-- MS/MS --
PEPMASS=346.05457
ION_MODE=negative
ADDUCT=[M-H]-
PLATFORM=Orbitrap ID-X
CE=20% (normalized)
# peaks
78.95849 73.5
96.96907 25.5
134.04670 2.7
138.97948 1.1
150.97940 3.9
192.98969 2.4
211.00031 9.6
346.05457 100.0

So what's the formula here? C10H14N5O7P. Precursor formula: C10H13N5O7P-. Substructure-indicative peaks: 134.04670 = deprotonated adenine; 96.96907 = dihydrogen phosphate; 78.95849 = metaphosphate. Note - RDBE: 7. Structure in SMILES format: Nc1ncnc2c1ncn2C1OC(COP(=O)(O)O)C(O)C1O. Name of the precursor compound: 5'-adenylic acid. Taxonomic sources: Homo sapiens, Caenorhabditis elegans, Phaseolus vulgaris, Arabidopsis thaliana.
